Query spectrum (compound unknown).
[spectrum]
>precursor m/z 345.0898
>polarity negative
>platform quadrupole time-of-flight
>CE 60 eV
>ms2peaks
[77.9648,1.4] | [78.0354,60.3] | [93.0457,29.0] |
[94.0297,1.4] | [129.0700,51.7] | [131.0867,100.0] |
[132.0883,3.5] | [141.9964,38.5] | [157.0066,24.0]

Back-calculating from [M-H]-, 345.0898 + 1.0073 yields a neutral mass of 346.0971 Da.
formula_candidates=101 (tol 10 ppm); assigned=C17H18N2O4S; error=-4.8 ppm; rdbe=10
Assign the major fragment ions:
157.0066 C5H5N2O2S-, loss of C12H12O2
141.9964 C5H4NO2S-, loss of C12H13NO2
131.0867 C10H11-, loss of C7H6N2O4S
129.0700 C10H9-, loss of C7H8N2O4S
78.0354 C5H4N-, loss of C12H13NO4S
Rough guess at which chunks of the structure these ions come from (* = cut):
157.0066 *N(*)S(=O)(=O)c1cccnc1
141.9964 *S(=O)(=O)c1cccnc1
78.0354 *c1cccnc1
Output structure Cc1cccc(C2CN(S(=O)(=O)c3cccnc3)CC2C(=O)O)c1, formula C17H18N2O4S.
